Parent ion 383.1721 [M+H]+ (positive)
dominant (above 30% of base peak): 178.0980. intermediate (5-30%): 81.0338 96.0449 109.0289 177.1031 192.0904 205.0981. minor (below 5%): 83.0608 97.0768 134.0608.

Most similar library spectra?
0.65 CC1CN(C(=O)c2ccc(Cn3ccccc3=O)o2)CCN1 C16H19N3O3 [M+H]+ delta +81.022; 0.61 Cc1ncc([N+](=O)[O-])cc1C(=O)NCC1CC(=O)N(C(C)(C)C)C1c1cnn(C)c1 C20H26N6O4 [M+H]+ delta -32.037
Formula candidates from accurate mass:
C20H22N4O4 (+1.9 ppm), C16H30O8S (-3.4 ppm), C13H24F6N4S (+5.9 ppm); 92 CHNOPSFCl formulas within 10 ppm
Determine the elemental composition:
C20H22N4O4
Which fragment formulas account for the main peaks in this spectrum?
205.0981 C11H13N2O2+, 192.0904 C10H12N2O2+, 178.0980 C9H12N3O+, 177.1031 C10H13N2O+, 109.0289 C6H5O2+, 96.0449 C5H6NO+, 83.0608 C4H7N2+, 81.0338 C5H5O+
Resolved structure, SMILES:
C(=O)(c1ccc(Cn2ccccc2=O)o1)N1CCN(Cc2cc(C)no2)CC1
Instrument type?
Bruker timsTOF Pro 2
Energy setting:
40 eV
CCS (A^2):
184.3
